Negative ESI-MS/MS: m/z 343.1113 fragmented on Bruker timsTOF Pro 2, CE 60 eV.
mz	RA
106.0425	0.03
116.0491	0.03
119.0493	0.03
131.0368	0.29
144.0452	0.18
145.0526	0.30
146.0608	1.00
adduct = [M-H]-
formula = C18H20N2O3S
smiles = Cc1cccc2oc(CCNS(=O)(=O)CCc3ccccc3)nc12
